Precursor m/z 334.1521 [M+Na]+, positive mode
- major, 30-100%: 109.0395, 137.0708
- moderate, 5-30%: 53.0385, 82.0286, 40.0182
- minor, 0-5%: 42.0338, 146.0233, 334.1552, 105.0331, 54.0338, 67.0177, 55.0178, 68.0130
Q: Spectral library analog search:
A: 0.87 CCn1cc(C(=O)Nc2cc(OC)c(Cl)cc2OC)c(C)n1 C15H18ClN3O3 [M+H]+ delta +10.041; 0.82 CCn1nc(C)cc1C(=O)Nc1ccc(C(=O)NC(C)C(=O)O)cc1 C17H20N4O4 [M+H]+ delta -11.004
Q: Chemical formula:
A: C18H21N3O2
Q: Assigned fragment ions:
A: 109.0395 C5H5N2O+, 82.0286 C4H4NO+, 53.0385 C4H5+, 42.0338 C2H4N+, 40.0182 C2H2N+
Q: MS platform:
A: Orbitrap ID-X, MSn scans merged into one pseudo-MS2
Q: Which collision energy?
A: merged NCE 15/20/40/60
